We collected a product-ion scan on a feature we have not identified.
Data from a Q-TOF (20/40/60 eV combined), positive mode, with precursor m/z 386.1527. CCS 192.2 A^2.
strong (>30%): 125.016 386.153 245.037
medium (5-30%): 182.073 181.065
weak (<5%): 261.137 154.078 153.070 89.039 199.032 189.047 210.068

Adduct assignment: [M+H]+
What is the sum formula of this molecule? C22H24ClNO3
Propose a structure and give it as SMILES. O=C(c1cccc(OCc2ccc(Cl)cc2)c1)N1CCCC2COCCC21
Name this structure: 1-{3-[(4-chlorophenyl)methoxy]benzoyl}-octahydro-1H-pyrano[4,3-b]pyridine
